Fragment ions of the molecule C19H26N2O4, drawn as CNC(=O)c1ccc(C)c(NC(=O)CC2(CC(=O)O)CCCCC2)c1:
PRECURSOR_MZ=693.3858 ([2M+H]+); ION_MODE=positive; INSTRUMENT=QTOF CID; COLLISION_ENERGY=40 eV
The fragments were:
165.1021 (304, C9H13N2O+), 316.1548 (65, C18H22NO4+), 329.1872 (999, C19H25N2O3+), 347.1973 (191, C19H27N2O4+)
Ion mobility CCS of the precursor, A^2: 258.9
